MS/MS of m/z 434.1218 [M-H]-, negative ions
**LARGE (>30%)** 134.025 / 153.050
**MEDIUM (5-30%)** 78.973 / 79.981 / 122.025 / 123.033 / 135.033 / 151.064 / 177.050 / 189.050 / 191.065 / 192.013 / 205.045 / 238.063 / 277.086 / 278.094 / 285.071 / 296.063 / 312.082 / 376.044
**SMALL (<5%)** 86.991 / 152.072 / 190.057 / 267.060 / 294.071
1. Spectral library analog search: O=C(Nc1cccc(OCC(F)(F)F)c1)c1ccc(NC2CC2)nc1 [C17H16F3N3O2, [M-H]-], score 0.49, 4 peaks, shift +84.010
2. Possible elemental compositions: C20H25N3O4S2 (+1.0 ppm), C12H22Cl2F3N9O (+3.3 ppm), C19H22ClN5O5 (-4.3 ppm), C25H23Cl2N3 (+5.0 ppm); 107 CHNOPSFCl formulas within 5 ppm
3. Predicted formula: C20H25N3O4S2
4. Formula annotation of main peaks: 191.065 C10H11N2S-; 177.050 C9H9N2S-; 79.981 H2NO2S-
5. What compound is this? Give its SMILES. CCOc1ccc(OCC)c(NS(=O)(=O)c2c(C)sc(C)c2-c2cc(C)[nH]n2)c1
6. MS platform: Orbitrap ID-X
7. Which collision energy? NCE 60
